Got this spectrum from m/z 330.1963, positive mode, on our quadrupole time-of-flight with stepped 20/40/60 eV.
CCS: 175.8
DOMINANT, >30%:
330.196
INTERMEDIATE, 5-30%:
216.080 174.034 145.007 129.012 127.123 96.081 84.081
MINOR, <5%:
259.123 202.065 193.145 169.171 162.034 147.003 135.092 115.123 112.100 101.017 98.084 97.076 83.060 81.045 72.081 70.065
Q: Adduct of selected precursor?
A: [M+H]+
Q: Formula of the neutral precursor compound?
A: C14H27N5O2S
Q: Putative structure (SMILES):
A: CCN1CCN(CC(C)CNS(=O)(=O)c2cn(C)cn2)CC1
